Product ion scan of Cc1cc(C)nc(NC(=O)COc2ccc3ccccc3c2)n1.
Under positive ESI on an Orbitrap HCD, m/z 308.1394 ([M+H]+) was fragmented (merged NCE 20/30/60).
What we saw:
                   M/Z relative abundance (%)                    ion
--------------------------------------------------------------------
               164.082                    100              C8H10N3O+
               123.079                     98                C6H9N3+
               308.139                     70            C18H18N3O2+
               165.090                     39              C8H11N3O+
               124.087                     39               C6H10N3+
               136.087                     36               C7H10N3+
                96.068                     12
               290.129                      9             C18H16N3O+
               125.071                      7
               129.070                      6                 C10H9+
               157.065                      6                C11H9O+
               108.068                      5                C6H8N2+
               137.095                      5               C7H11N3+
                94.065                      3
               185.060                      3               C12H9O2+
               109.076                      3                C6H9N2+
